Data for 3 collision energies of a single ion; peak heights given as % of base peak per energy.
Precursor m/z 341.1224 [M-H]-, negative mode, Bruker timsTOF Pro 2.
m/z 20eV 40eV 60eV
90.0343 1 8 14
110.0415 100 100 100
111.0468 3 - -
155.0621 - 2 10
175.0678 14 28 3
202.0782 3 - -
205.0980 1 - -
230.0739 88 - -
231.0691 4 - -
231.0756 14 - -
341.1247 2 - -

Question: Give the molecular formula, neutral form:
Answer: C18H16F2N4O
Question: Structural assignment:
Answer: C(=O)(NCc1ccc(-n2ccnc2C)c(F)c1)Nc1ccccc1F
